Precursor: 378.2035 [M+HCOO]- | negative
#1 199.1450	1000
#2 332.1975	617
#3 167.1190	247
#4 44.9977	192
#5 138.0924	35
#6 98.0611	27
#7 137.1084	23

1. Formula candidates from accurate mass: C18H27N3O3 (+0.2 ppm), C13H27F4N3O2 (+4.1 ppm), C11H24FN9O2 (+4.8 ppm); 9 CHNOPSFCl formulas within 5 ppm
2. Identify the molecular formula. C18H27N3O3
3. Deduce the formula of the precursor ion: C19H28N3O5-
4. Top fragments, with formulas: 332.1975 C18H26N3O3-, 199.1450 C10H19N2O2-, 167.1190 C9H15N2O-
5. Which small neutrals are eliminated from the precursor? CH2O2 (formic acid from the adduct) to 332.1975
6. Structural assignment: COCC(C)NC(=O)C1CCCN(C(=O)Nc2cccc(C)c2)C1
7. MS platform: Orbitrap ID-X, MSn scans merged into one pseudo-MS2
8. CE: stepped or merged NCE 15/20/40/60
